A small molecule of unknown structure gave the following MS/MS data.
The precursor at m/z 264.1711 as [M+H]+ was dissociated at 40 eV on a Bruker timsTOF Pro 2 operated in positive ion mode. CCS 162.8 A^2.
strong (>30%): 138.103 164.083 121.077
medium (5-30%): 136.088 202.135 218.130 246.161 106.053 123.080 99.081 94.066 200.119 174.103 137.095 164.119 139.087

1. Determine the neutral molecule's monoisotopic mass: 263.1634
2. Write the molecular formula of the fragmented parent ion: C14H22N3O2+
3. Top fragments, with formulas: 246.161 C14H20N3O+, 218.130 C12H16N3O+, 202.135 C12H16N3+, 164.083 C8H10N3O+, 138.103 C7H12N3+, 136.088 C7H10N3+, 121.077 C7H9N2+, 106.053 C6H6N2+
4. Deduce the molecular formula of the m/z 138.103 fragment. C7H12N3+
5. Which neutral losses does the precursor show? H2O (water) to 246.161
6. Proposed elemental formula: C14H21N3O2
7. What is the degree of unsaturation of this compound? 6
8. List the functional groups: amide; aniline nitrogen; pyridine
9. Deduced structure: C1(C(=O)Nc2ccc(N(C)C)cn2)CCCOC1C
